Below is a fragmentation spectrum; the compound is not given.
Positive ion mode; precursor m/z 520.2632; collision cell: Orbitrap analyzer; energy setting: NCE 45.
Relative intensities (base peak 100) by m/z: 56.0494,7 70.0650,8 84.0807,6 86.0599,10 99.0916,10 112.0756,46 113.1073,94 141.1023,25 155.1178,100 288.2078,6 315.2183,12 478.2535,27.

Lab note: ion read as [M+H]+, so M = 520.2632 - 1.0073 = 519.2559 Da.
Of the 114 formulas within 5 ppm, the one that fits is C25H32F3N7O2 (-2.0 ppm, RDBE 12).
Product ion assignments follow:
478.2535 C23H31F3N7O+, loss of ketene (C2H2O)
315.2183 C18H27N4O+, loss of C7H6F3N3O
155.1178 C8H15N2O+, loss of C17H18F3N5O
141.1023 C7H13N2O+, loss of C18H20F3N5O
113.1073 C6H13N2+, loss of C19H20F3N5O2
112.0756 C6H10NO+, loss of C19H23F3N6O
99.0916 C5H11N2+, loss of C20H22F3N5O2
Substructure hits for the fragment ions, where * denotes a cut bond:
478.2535 *N1CCN(CCOc2ccc(C3CCN(C4=Nn5c(nnc5C(F)(F)F)CC4)CC3)cc2)CC1
155.1178 *CCN1CCN(C(C)=O)CC1
141.1023 *CN1CCN(C(C)=O)CC1
113.1073 *CCN1CCN(*)CC1
To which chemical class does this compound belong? Phenylpiperidines
Candidate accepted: CC(=O)N1CCN(CCOc2ccc(C3CCN(C4=Nn5c(nnc5C(F)(F)F)CC4)CC3)cc2)CC1, C25H32F3N7O2.
